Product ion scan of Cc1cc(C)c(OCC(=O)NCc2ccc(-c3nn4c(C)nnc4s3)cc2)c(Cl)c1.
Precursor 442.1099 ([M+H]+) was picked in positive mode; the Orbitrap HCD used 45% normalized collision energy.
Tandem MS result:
+++ (> 30 %): 131.060
++ (5–30 %): 115.020, 145.076, 197.082, 229.055 [C11H9N4S+], 230.062
+ (≤ 5 %): 116.049 [C8H6N+], 173.071, 244.065 [C11H10N5S+], 257.050 [C12H9N4OS+], 287.085
